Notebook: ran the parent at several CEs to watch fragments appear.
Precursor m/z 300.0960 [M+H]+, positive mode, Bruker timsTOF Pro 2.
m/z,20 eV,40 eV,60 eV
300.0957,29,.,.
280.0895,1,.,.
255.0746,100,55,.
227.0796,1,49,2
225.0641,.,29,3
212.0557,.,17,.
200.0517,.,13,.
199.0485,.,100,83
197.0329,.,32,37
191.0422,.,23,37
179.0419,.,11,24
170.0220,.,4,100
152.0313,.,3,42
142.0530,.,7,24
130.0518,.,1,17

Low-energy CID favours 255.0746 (C12H10F3N2O+), whereas high-energy CID favours 170.0220 (C8H3F3N+).
{"fragments": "255.0746 C12H10F3N2O+, 227.0796 C11H10F3N2+, 225.0641 C11H8F3N2+, 212.0557 C10H7F3N2+, 199.0485 C9H6F3N2+, 197.0329 C9H4F3N2+, 179.0419 C9H5F2N2+, 170.0220 C8H3F3N+", "formula": "C13H12F3N3O2", "smiles": "N#Cc1ccc(N2CCOC(C(N)=O)C2)cc1C(F)(F)F"}
